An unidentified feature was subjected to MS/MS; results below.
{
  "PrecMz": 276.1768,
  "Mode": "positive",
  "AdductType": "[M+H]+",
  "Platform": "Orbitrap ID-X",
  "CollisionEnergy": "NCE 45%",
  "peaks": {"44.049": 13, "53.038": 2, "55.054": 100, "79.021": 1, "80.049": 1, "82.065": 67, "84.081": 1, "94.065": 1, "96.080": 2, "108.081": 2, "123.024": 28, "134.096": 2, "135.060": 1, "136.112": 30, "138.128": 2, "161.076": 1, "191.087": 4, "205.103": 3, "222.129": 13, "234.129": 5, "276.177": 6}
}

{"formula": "C17H22FNO", "groups": "ketone, tertiary amine, benzene ring, piperidine, aryl fluoride", "smiles": "O=C(CC1CCN(CC2CC2)CC1)c1ccc(F)cc1"}
